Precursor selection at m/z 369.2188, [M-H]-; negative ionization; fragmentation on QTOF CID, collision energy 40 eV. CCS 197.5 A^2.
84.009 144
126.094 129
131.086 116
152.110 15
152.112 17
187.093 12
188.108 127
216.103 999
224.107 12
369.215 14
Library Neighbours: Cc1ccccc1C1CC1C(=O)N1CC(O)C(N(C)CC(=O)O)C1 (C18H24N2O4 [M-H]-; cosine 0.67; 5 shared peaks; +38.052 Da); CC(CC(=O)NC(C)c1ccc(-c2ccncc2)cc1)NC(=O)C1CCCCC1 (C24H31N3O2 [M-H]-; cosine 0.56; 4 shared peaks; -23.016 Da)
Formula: C22H30N2O3
Fragments: 216.103 C13H14NO2-; 188.108 C12H14NO-; 131.086 C10H11-; 126.094 C7H12NO-; 84.009 C3H2NO2-
Rdbe: 9
Smiles: C1CC(CCC(=O)NC2CN(C(=O)c3cccc4c3CCCC4)CC2O)C1
